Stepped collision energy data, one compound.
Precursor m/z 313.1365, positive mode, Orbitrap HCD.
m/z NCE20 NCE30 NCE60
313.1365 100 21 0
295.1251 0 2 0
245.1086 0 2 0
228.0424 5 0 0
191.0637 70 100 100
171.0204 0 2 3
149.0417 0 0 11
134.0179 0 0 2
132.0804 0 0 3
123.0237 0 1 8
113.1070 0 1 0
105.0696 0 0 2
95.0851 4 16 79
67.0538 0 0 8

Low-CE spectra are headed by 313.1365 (C18H21N2OS+); high-CE spectra are headed by 191.0637 (C10H11N2S+).
{"adduct": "[M+H]+", "fragments": "191.0637 C10H11N2S+, 95.0851 C7H11+", "formula": "C18H20N2OS", "smiles": "Cc1sc(NC(=O)C2CC3CCC2C3)nc1-c1ccccc1"}
